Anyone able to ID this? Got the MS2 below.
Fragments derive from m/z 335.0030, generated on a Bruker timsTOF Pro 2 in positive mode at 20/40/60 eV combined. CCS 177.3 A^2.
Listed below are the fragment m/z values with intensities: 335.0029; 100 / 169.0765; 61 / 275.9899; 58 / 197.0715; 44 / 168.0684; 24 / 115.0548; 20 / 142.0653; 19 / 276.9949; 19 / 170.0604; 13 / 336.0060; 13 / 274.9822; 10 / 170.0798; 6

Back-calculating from [M+H]+, 335.0030 - 1.0073 yields a neutral mass of 333.9957 Da.
The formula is C14H11BrN2O3 (+1.3 ppm, RDBE 10).
Identify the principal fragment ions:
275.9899 C12H9BrN2O+, loss of C2H3O2
274.9822 C12H8BrN2O+, loss of acetic acid (C2H4O2)
197.0715 C12H9N2O+, loss of C2H3BrO2
169.0765 C11H9N2+, loss of C3H3BrO3
168.0684 C11H8N2+, loss of C3H4BrO3
The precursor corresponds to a C14H11BrN2O3 species with structure O=C(O)COc1ccc(C=Cc2ccncn2)cc1Br.
